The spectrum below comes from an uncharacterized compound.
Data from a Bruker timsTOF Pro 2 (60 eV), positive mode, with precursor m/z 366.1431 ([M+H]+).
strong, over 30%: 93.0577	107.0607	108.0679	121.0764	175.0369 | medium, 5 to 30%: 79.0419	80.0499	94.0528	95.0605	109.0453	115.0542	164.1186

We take [M+H]+, so the intact neutral weighs 366.1431 - 1.0073 = 365.1358 Da.
Mass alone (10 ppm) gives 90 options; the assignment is C18H18F3N3O2, error +2.0 ppm, RDBE 10.
Main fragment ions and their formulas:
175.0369 C8H6F3O+, loss of C10H13N3O
164.1186 C9H14N3+, loss of C9H5F3O2
121.0764 C7H9N2+, loss of C11H10F3NO2
108.0679 C6H8N2+, loss of C12H11F3NO2
107.0607 C6H7N2+, loss of C12H12F3NO2
95.0605 C5H7N2+, loss of C13H12F3NO2
93.0577 C6H7N+, loss of C12H12F3N2O2
80.0499 C5H6N+, loss of C13H13F3N2O2
79.0419 C5H5N+, loss of C13H14F3N2O2
Interpreted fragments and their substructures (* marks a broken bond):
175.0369 *Cc1ccc(OC(F)(F)F)cc1
164.1186 *N1CCN(c2ccncc2)CC1
95.0605 *N(*)c1ccncc1
80.0499 *c1ccncc1
Pretty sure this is O=C(Cc1ccc(OC(F)(F)F)cc1)N1CCN(c2ccncc2)CC1 - formula checks out as C18H18F3N3O2.
